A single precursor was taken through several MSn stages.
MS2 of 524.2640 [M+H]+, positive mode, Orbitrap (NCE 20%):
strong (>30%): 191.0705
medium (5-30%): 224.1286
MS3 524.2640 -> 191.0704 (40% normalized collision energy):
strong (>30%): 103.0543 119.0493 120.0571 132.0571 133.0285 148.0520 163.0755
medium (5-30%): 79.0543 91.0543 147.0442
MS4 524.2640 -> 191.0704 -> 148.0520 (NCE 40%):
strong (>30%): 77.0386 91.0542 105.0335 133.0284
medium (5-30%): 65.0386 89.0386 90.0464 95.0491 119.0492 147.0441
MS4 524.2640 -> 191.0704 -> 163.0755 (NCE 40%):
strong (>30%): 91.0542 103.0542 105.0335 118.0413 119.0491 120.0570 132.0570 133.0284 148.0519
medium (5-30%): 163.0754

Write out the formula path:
C30H38NO7+ -(C19H27NO4)-> C11H11O3+ -(C2H3O)-> C9H8O2+
C30H38NO7+ -(C19H27NO4)-> C11H11O3+ -(CO)-> C10H11O2+
formula: C30H37NO7
name: TML-6
smiles: CCN(CC)C(=O)CC(C)(C(=O)C=Cc1ccc(OC)c(OC)c1)C(=O)C=Cc1ccc(OC)c(OC)c1
